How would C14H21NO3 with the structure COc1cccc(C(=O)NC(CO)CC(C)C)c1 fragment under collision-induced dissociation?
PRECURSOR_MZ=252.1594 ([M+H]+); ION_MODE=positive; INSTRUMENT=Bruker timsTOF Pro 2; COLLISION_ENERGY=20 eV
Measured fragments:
mz,rel_int,Annotation
135.045,100,C8H7O2+
252.160,7,C14H22NO3+
107.050,6,C7H7O+
100.113,5,C6H14N+
83.086,5,C6H11+
235.133,3,C14H19O3+
